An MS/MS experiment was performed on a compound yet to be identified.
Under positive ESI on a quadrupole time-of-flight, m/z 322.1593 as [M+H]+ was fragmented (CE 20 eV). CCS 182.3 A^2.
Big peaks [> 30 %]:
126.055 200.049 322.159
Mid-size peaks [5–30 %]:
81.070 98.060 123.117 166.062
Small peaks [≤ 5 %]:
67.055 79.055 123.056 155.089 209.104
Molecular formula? C16H23N3O2S
In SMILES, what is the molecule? C=CCC1(CSc2nnc(CN3CCCC3=O)o2)CCCC1
